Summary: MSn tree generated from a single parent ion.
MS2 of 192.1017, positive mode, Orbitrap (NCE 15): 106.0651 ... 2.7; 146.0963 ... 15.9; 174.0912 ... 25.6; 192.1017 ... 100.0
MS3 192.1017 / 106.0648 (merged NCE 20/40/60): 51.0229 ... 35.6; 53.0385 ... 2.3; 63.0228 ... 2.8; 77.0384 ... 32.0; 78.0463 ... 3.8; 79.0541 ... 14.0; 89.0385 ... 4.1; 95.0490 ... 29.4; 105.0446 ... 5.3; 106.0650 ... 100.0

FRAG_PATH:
C11H14NO2+, minus C4H6O2 gives C7H8N+
Adduct	[M+H]+
Formula	C11H13NO2
Smiles	O=C(O)C1CCN(c2ccccc2)C1
